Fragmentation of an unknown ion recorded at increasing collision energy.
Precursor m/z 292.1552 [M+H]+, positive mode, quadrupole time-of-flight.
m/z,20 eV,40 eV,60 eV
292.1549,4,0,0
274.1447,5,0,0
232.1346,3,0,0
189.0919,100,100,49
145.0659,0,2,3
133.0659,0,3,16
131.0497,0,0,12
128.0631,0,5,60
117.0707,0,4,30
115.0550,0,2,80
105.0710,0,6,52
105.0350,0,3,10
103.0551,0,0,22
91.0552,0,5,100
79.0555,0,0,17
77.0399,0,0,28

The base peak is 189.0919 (C12H13O2+) when the collision energy is low and 91.0552 (C7H7+) when it is high.
Can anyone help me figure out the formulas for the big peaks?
189.0919 C12H13O2+; 133.0659 C9H9O+; 131.0497 C9H7O+; 128.0631 C10H8+; 117.0707 C9H9+; 115.0550 C9H7+; 105.0710 C8H9+; 103.0551 C8H7+
From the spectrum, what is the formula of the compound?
C16H21NO4
2D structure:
CC(CC(=O)O)NC(=O)c1ccc(C2CCOCC2)cc1
